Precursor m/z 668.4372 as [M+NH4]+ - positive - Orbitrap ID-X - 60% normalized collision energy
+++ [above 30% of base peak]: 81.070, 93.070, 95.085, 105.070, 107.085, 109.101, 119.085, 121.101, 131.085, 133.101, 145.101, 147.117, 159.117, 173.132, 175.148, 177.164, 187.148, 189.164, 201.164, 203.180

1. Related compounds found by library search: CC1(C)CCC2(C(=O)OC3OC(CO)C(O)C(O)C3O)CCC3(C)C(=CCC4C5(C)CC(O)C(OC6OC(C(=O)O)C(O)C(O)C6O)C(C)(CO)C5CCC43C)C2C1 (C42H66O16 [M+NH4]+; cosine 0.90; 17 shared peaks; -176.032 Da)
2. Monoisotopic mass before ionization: 650.4030
3. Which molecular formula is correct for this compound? C36H58O10
4. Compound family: Terpene glycosides
5. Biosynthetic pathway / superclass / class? Terpenoids > Triterpenoids > Oleanane triterpenoids
6. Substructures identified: ester; alcohol; glycoside
7. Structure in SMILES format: CC1(C)CCC2(C(=O)OC3OC(CO)C(O)C(O)C3O)CCC3(C)C(=CCC4C5(C)CC(O)C(O)C(C)(CO)C5CCC43C)C2C1
8. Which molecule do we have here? Arjunglucoside II
9. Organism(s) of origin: Combretum quadrangulare, Terminalia engleri, among others
